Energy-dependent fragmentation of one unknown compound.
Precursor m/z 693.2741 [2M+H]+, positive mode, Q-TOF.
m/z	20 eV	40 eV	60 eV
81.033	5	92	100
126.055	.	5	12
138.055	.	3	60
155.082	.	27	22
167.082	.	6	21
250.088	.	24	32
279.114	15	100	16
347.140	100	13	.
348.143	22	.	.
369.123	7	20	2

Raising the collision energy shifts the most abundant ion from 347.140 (C18H20FN2O4+) to 81.033 (C5H5O+).
{"fragments": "347.140 C18H20FN2O4+; 279.114 C14H16FN2O3+; 167.082 C8H11N2O2+; 138.055 C7H8NO2+; 126.055 C6H8NO2+; 81.033 C5H5O+", "formula": "C18H19FN2O4", "smiles": "C(CNC(=O)C1CC(=O)N(Cc2ccco2)C1)Oc1ccc(F)cc1"}
